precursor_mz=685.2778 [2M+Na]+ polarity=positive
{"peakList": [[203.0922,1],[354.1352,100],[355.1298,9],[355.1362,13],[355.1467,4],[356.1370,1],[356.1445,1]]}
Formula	C16H18FN5O2
Instrument	Bruker timsTOF Pro 2
Collision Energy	20 eV
Ccs	279.2
